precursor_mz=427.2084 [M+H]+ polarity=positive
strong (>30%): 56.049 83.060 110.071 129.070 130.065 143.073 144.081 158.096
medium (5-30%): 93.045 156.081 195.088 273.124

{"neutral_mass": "426.2016", "formula": "C21H26N6O4", "diagnostic_ions": "130.065 = indolylmethyl (quinolinium); 110.071 = histidine immonium", "smiles": "Cc1[nH]c2ccccc2c1CC(NC(=O)C(N)Cc1cnc[nH]1)C(=O)NC(C)C(=O)O", "name": "His-[D-2-ME-Trp]-Ala", "instrument": "Orbitrap ID-X, MSn scans merged into one pseudo-MS2", "collision_energy": "NCE 20/30/40/60 merged"}
